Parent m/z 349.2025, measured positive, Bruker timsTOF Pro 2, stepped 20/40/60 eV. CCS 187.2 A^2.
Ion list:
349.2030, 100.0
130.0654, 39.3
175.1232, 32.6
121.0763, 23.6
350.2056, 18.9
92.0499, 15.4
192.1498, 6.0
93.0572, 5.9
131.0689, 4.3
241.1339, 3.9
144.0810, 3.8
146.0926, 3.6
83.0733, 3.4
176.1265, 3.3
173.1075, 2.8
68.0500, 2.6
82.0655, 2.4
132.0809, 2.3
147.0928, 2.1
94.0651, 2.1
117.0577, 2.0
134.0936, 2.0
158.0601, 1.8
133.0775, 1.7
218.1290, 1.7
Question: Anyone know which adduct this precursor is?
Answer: [M+H]+
Question: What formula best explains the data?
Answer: C21H24N4O
Question: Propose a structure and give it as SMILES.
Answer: O=C(Cc1c[nH]c2ccccc12)NC1CCN(Cc2ccccn2)CC1
